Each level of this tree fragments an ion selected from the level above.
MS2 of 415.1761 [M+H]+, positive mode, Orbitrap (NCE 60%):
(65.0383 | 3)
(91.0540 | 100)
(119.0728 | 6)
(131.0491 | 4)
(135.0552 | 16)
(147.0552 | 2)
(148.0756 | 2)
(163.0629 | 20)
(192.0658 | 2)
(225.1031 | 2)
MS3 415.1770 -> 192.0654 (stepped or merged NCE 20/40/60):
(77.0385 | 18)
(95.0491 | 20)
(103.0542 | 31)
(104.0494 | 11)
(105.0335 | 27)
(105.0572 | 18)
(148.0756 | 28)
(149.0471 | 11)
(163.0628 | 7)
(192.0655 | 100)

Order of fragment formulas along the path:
C24H23N4O3+ -(C14H13N3)-> C10H10NO3+
{"formula": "C24H22N4O3", "smiles": "CC(NC(=O)OCc1ccccc1)c1ccc(C(=O)Nc2ccnc3[nH]ccc23)cc1"}
